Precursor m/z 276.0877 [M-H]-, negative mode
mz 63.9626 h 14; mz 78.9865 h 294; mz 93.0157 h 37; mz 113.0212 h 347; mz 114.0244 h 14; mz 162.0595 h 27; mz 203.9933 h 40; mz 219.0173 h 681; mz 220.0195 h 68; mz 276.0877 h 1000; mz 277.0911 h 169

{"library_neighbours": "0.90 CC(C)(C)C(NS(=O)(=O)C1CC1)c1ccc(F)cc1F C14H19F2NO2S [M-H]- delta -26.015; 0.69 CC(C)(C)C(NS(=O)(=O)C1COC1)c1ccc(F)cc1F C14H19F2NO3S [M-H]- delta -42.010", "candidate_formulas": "C12H17F2NO2S (+0.6 ppm), C15H19NS2 (-3.3 ppm), C8H16N5O4P (+3.6 ppm), C12H12FN5O2 (-9.1 ppm); 24 CHNOPSFCl formulas within 10 ppm", "formula": "C12H17F2NO2S", "smiles": "CC(C)(C)C(NS(C)(=O)=O)c1ccc(F)cc1F", "name": "N-[1-(2,4-difluorophenyl)-2,2-dimethylpropyl]methanesulfonamide", "instrument": "Bruker timsTOF Pro 2", "collision_energy": "20 eV", "ccs": "158.2"}
